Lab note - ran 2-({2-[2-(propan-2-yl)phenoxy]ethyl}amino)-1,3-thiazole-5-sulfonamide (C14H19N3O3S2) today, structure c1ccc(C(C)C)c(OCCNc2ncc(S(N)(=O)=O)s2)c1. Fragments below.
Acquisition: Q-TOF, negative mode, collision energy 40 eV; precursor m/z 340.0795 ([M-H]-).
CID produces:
Mass      Int.      Ion
=============================
61.9708   0.05      NOS-
77.9651   0.06      NO2S-
79.9810   0.84      H2NO2S-
95.9783   0.07
135.0813  1.00      C9H11O-
203.9910  0.08      C5H6N3O2S2-
